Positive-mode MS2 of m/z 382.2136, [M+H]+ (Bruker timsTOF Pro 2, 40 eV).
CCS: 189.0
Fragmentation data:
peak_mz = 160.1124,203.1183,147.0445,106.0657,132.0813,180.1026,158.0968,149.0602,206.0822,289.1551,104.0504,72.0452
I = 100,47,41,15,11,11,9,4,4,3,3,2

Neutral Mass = 381.2052
Precursor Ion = C22H28N3O3+
Fragments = 203.1183 C12H15N2O+, 160.1124 C11H14N+, 147.0445 C9H7O2+
Formula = C22H27N3O3
Rdbe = 11
Groups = aniline nitrogen, urea, benzene ring, piperidine
Smiles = CN(CC1COc2ccccc2O1)C(=O)NC1CCN(c2ccccc2)CC1
